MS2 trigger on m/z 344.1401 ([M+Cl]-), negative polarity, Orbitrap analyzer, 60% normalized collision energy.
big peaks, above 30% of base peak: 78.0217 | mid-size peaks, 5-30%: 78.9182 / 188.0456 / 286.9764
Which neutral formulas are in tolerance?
C14H28ClNO4 (0.0 ppm), C13H28NO5P (+0.6 ppm), C16H19N7 (+1.6 ppm), C15H24ClN5 (-4.3 ppm); 12 CHNOPSFCl formulas within 5 ppm
Assigned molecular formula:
C16H19N7
Substructures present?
tertiary amine; benzene ring; piperidine
Compound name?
N-(1-benzylpiperidin-4-yl)tetrazolo[1,5-b]pyridazin-6-amine
SMILES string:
c1ccc(CN2CCC(Nc3ccc4nnnn4n3)CC2)cc1
